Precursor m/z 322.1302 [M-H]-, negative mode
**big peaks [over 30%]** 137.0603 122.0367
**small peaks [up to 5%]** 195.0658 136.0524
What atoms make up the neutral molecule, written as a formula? C16H21NO6. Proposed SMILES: COc1cc(C)ccc1OCC(=O)N1CCOC(CC(=O)O)C1. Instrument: Bruker timsTOF Pro 2. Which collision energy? 40 eV. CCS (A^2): 174.1.
